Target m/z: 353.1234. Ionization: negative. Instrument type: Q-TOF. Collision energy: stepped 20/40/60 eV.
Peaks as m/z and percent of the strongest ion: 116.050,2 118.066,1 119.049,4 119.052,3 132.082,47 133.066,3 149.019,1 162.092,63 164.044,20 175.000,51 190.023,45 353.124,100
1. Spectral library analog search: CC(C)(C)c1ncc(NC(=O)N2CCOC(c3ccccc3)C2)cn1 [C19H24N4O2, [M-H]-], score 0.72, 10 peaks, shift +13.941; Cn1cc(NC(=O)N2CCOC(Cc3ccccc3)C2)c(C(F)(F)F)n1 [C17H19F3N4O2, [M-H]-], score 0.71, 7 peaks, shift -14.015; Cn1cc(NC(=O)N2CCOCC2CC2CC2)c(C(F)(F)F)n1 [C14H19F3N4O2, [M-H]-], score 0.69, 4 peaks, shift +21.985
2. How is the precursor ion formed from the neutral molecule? [M-H]-
3. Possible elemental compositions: C16H17F3N4O2 (+0.9 ppm), C11H20F2N6O3S (+6.0 ppm), C9H22F3N4O5P (+7.6 ppm); 82 CHNOPSFCl formulas within 10 ppm
4. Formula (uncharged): C16H17F3N4O2
5. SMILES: C1C(c2ccccc2)OCCN1C(=O)Nc1cn(C)nc1C(F)(F)F
